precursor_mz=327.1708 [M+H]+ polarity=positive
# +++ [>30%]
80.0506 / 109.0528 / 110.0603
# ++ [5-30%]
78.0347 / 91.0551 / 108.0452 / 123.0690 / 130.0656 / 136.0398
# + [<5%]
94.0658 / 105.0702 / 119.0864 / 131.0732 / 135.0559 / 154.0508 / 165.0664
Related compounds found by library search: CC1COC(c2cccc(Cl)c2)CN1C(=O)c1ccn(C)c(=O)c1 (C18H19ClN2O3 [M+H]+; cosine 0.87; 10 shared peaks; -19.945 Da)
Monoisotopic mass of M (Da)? 326.1630
Top-ranked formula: C19H22N2O3
Predicted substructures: amide, benzene ring, pyridine, morpholine
Any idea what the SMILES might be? CCc1ccc(C2CN(C(=O)c3ccn(C)c(=O)c3)CCO2)cc1
MS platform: Bruker timsTOF Pro 2
Which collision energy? 60 eV
CCS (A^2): 175.7
